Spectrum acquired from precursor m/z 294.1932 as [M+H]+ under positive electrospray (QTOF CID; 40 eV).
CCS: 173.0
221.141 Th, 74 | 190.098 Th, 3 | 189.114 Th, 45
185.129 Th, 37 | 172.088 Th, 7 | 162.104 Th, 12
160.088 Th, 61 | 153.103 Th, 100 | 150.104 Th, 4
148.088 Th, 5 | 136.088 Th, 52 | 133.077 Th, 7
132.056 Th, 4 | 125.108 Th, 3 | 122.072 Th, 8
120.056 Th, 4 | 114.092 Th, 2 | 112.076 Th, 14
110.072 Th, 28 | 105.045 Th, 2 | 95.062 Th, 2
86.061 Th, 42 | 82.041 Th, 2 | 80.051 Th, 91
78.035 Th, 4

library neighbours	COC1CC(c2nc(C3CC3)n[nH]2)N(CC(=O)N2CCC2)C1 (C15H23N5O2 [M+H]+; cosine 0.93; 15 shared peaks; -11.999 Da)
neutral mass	293.1852
formula	C14H23N5O2
smiles	CCNC(=O)CN1CC(OC)CC1c1nc(C2CC2)n[nH]1
name	2-[(2S,4R)-2-(3-cyclopropyl-1H-1,2,4-triazol-5-yl)-4-methoxypyrrolidin-1-yl]-N-ethylacetamide
